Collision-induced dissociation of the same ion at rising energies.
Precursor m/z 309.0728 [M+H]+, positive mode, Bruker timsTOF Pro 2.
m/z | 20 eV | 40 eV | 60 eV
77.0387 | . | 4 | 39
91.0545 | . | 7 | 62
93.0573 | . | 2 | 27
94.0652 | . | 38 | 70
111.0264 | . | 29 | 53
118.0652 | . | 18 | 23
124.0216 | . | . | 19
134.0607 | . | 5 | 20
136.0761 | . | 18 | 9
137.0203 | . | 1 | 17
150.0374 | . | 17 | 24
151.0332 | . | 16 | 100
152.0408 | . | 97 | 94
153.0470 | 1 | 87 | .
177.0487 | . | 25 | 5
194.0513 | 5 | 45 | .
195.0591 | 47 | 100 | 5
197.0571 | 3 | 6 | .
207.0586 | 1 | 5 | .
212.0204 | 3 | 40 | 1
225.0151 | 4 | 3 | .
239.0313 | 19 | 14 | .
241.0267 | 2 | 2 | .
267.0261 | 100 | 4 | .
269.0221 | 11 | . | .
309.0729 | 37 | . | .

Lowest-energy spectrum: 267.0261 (C11H11N2O2S2+) on top. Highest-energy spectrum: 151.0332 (C7H7N2S+) on top.
Question: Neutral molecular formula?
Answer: C14H16N2O2S2
Question: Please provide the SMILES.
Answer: c1(C)cc(-c2csc(NC(=O)CSCC=C)n2)c(C)o1
Question: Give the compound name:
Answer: N-[4-(2,5-dimethylfuran-3-yl)-1,3-thiazol-2-yl]-2-(prop-2-en-1-ylsulfanyl)acetamide
